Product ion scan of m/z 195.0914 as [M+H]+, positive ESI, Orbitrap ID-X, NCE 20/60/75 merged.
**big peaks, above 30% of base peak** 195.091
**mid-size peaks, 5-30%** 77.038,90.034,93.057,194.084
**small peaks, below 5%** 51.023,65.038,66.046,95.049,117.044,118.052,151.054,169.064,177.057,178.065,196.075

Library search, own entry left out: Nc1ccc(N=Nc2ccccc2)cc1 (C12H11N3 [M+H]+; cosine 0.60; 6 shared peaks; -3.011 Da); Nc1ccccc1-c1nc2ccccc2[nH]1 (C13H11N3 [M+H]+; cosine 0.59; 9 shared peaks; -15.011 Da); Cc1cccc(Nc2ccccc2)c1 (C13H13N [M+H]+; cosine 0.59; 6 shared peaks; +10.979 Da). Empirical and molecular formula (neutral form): C13H10N2. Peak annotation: 194.084 C13H10N2+; 178.065 C13H8N+; 77.038 C6H5+. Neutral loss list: H3N (ammonia) to 178.065. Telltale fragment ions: 77.038 = phenyl. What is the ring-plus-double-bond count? 10. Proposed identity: aminacrine. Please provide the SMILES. Nc1c2ccccc2nc2ccccc12.
